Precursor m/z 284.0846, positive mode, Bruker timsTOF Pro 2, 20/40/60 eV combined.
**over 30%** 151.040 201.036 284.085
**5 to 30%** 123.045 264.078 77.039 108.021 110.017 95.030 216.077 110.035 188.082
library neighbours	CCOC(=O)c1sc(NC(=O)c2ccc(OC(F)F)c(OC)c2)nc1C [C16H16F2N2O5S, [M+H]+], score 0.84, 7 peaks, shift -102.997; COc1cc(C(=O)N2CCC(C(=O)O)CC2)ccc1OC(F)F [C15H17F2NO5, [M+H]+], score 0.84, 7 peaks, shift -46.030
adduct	[M+H]+
neutral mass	283.0768
candidate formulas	C12H11F2N3O3 (+1.7 ppm), C8H15F5NO2P (+4.5 ppm), C9H18ClN3O3S (+5.6 ppm), C13H18NO2PS (-8.0 ppm); 32 CHNOPSFCl formulas within 10 ppm
formula	C12H11F2N3O3
fragments	264.078 C12H11FN3O3+, 216.077 C11H10N3O2+, 201.036 C9H7F2O3+, 151.040 C8H7O3+, 77.039 C6H5+
diagnostic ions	77.039 = phenyl
smiles	COc1cc(C(=O)Nc2cn[nH]c2)ccc1OC(F)F
